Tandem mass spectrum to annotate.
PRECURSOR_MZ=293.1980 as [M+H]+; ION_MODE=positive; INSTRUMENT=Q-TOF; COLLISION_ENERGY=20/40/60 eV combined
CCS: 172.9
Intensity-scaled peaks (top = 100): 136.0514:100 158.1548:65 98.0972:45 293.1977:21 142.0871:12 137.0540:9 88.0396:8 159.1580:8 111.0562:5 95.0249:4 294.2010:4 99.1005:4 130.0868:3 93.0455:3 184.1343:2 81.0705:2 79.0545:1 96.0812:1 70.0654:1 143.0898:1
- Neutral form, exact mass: 292.1899
- Which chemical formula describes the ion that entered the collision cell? C15H25N4O2+
- Main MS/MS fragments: 158.1548 C9H20NO+; 142.0871 C7H12NO2+; 136.0514 C6H6N3O+; 111.0562 C5H7N2O+; 98.0972 C6H12N+
- Interpret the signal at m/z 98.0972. C6H12N+
- For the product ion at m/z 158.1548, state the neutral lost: C6H5N3O
- Candidate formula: C15H24N4O2
- How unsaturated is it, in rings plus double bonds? 6
- Which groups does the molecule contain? urea; pyrimidine
- Structure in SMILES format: CCCOC1CCCN(C(=O)Nc2ccnc(C)n2)CC1
